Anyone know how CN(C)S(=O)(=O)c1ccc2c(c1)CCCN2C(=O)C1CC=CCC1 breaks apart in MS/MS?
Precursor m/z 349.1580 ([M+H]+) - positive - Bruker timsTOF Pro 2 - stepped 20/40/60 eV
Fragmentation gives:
349.160 100 C18H25N2O3S+
186.092 15 C12H12NO+
267.081 13 C12H15N2O3S+
133.089 12 C9H11N+
159.069 10 C10H9NO+
196.007 10
132.045 9
132.081 9 C9H10N+
241.147 8 C16H19NO+
81.071 8 C6H9+
239.050 7
130.066 6 C9H8N+
240.139 5 C16H18NO+
173.084 5 C11H11NO+
304.101 4 C16H18NO3S+
131.074 4 C9H9N+
